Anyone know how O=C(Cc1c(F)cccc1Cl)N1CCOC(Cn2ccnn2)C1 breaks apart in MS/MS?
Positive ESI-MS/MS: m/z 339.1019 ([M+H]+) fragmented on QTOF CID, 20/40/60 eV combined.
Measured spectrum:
data = [
    (143.007, 1000),
    (100.076, 532),
    (339.102, 265),
    (270.070, 106),
    (214.044, 91),
    (169.109, 83),
    (98.061, 78)
]
Collision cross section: 171.0
